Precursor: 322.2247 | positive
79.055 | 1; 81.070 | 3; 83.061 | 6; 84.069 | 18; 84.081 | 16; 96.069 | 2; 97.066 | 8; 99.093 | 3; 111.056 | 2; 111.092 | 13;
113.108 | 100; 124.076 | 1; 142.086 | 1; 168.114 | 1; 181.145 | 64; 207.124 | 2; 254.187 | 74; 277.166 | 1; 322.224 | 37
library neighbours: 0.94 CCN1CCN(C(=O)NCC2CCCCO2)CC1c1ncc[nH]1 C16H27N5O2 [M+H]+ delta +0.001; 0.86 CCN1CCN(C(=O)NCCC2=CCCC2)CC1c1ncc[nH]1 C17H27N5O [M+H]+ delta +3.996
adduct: [M+H]+
neutral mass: 321.2165
candidate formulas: C16H27N5O2 (+3.0 ppm), C16H35NOS2 (+4.4 ppm), C11H28ClN9 (+5.6 ppm), C11H25F2N9 (-8.3 ppm), C21H27N3 (-9.6 ppm); 10 CHNOPSFCl formulas within 10 ppm
formula: C16H27N5O2
fragments: 254.187 C13H24N3O2+, 181.145 C9H17N4+, 113.108 C6H13N2+, 111.092 C6H11N2+, 97.066 C6H9O+, 84.081 C5H10N+, 84.069 C4H8N2+, 83.061 C4H7N2+
rdbe: 6
smiles: CCN1CCN(C(=O)NCCC2CCCO2)CC1c1ncc[nH]1
name: 4-ethyl-3-(1H-imidazol-2-yl)-N-[2-(oxolan-2-yl)ethyl]piperazine-1-carboxamide
instrument: Bruker timsTOF Pro 2
collision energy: 20/40/60 eV combined
ccs: 177.8
